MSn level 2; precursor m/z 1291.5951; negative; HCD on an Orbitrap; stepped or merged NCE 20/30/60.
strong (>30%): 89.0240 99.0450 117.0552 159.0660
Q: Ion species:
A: [M-H]-
Q: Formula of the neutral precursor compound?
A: C61H96O29
Q: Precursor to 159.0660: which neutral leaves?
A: C54H84O25
Q: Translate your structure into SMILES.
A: C(=O)(O)C1OC(OC2CCC3(C)C(CCC4(C)C3CC=C3C5CC(C)(C)C(OC(=O)C(C)(CC)OC(C)=O)C(OC(C)=O)C5(CO)C(O)C(O)C34C)C2(C)C)C(OC2OC(CO)C(O)C(O)C2O)C(OC2OCC(O)C(OC3OCC(O)C(O)C3O)C2O)C1O
